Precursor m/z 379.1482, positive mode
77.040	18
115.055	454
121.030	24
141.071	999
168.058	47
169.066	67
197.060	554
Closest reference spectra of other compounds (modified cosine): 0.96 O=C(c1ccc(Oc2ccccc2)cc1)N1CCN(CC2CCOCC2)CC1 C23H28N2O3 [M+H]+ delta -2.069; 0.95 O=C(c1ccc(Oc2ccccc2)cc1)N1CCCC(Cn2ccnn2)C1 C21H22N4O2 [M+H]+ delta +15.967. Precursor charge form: [M+H]+. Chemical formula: C22H22N2O2S. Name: 4-(5-methyl-1,3-thiazol-2-yl)-1-(4-phenoxybenzoyl)piperidine. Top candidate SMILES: Cc1cnc(C2CCN(C(=O)c3ccc(Oc4ccccc4)cc3)CC2)s1. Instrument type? Bruker timsTOF Pro 2. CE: 60 eV. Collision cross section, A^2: 197.0.
